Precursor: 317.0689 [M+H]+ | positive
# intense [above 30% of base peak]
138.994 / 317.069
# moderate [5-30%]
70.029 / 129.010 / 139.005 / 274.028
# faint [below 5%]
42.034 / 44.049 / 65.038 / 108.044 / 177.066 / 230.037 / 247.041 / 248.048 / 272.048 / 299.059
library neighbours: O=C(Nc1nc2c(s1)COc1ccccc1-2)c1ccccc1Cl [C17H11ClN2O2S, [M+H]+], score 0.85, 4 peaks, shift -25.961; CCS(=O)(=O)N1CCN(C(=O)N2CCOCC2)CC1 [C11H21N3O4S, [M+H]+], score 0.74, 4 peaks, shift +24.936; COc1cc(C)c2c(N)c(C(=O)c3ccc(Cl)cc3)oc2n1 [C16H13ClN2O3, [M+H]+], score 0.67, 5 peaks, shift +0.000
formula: C16H13ClN2O3
precursor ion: C16H14ClN2O3+
fragments: 299.059 C16H12ClN2O2+; 274.028 C14H9ClNO3+; 248.048 C13H11ClNO2+; 138.994 C7H4ClO+; 70.029 C3H4NO+
groups: amide; lactam; benzene ring; aryl chloride
smiles: O=C(Nc1ccc2c(c1)C(=O)NCCO2)c1cccc(Cl)c1
instrument: Orbitrap ID-X
collision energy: NCE 20/45/60 merged
